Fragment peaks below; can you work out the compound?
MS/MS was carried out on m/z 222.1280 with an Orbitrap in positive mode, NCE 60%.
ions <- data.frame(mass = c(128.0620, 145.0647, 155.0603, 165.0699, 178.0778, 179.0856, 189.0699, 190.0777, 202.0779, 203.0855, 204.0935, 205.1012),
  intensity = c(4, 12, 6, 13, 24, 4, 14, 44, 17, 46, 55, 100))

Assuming [M+H]+, subtracting the adduct gives 222.1280 - 1.0073 = 221.1207 Da for the neutral.
Mass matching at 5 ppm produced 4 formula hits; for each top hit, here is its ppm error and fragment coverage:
C16H15N +1.2 ppm, 72%
C6H13F2N7 +3.0 ppm, 65%
C13H16FNO -3.9 ppm, 5%
C8H19N3O2S +4.2 ppm, 0%
In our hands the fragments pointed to C16H15N: +1.2 ppm, RDBE 10.
Annotated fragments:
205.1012 C16H13+, loss of ammonia (H3N)
204.0935 C16H12+, loss of H4N
190.0777 C15H10+, loss of CH6N
189.0699 C15H9+, loss of CH7N
179.0856 C14H11+, loss of C2H5N
178.0778 C14H10+, loss of C2H6N
128.0620 C10H8+, loss of C6H8N
Pretty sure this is CC12NC(Cc3ccccc31)c1ccccc12 - formula checks out as C16H15N.
Can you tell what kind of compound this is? Benzenoids / Dibenzocycloheptenes
